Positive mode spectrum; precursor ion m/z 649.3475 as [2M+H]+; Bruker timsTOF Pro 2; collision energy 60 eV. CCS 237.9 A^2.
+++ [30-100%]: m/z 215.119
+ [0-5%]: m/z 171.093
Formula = C17H20N6O
Smiles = CC(c1nnnn1C1CC1)N1CCOC(c2cccc(C#N)c2)C1
